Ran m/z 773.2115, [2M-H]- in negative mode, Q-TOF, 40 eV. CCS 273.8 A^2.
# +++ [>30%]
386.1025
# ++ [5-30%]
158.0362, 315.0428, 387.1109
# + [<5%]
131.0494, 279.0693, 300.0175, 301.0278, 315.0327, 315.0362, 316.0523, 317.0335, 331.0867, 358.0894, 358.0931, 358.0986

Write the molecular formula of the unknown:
C18H18ClN5O3
Structural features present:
amide, methoxy, benzene ring, aryl chloride
Enter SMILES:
COc1cc(C(=O)Nc2cccc(-n3cnnn3)c2)cc(Cl)c1OC(C)C
Known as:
3-chloro-5-methoxy-4-(propan-2-yloxy)-N-[3-(1H-1,2,3,4-tetrazol-1-yl)phenyl]benzamide
